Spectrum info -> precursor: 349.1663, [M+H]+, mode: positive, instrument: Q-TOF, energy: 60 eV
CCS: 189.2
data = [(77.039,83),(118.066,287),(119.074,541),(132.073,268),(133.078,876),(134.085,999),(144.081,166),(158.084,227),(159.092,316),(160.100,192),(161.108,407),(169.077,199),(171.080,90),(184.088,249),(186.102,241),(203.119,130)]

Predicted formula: C20H20N4O2. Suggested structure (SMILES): CC(=O)N1CCc2cc(NC(C)c3nnc(-c4ccccc4)o3)ccc21.
